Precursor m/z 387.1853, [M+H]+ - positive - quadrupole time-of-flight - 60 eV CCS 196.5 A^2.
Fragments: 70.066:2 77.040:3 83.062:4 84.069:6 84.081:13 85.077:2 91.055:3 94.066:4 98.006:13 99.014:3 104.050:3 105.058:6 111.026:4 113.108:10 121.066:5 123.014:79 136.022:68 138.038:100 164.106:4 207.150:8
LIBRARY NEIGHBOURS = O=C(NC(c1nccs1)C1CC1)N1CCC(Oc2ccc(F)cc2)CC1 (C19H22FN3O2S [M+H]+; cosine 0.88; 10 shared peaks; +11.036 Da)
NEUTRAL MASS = 386.1776
FORMULA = C20H26N4O2S
SMILES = O=C(NC(c1nccs1)C1CC1)N1CCN(CCOc2ccccc2)CC1
